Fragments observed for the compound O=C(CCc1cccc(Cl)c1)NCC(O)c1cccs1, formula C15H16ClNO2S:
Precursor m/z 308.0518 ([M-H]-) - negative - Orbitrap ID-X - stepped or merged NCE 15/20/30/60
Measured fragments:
- STRONG: 224.0483 [C11H11ClNO2-]
- MEDIUM: 308.0540, 82.9956 [C4H3S-], 41.9980 [CNO-]
- WEAK: 206.0379 [C11H9ClNO-]
